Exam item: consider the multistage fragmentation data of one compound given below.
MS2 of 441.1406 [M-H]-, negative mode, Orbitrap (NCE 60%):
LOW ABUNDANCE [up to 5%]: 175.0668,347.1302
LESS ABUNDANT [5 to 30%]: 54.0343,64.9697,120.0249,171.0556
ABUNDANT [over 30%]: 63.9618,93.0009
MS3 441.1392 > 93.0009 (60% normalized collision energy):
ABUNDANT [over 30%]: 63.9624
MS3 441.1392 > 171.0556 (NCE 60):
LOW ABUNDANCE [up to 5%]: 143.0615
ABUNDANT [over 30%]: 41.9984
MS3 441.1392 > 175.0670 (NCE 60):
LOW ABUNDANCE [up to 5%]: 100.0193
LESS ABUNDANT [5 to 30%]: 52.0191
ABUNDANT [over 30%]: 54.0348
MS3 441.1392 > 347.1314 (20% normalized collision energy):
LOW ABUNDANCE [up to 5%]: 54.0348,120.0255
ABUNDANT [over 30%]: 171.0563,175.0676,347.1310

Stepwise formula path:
C22H22FN4O3S- -(C20H17FN4O)-> C2H5O2S-
C22H22FN4O3S- -(C2H6O2S)-> C20H16FN4O-
Predicted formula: C22H23FN4O3S. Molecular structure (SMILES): CCS(=O)(=O)N1CCCc2cc(NC(=O)c3cc(-c4ccc(F)cc4)nn3C)ccc21.
